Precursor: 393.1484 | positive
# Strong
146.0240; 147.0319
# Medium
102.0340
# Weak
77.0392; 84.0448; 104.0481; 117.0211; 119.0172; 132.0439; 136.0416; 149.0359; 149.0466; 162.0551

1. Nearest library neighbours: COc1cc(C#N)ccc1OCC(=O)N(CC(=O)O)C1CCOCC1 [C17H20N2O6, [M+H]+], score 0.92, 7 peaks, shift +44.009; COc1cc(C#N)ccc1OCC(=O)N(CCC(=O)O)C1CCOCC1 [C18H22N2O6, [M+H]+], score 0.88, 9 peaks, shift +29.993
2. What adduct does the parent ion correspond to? [M+H]+
3. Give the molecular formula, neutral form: C19H24N2O5S
4. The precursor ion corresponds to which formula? C19H25N2O5S+
5. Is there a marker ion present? 77.0392 = phenyl
6. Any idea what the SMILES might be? COc1cc(C#N)ccc1OCC(=O)N(C1CCCC1)C1CCS(=O)(=O)C1
7. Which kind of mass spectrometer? Bruker timsTOF Pro 2
8. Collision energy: 60 eV
9. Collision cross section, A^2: 197.7
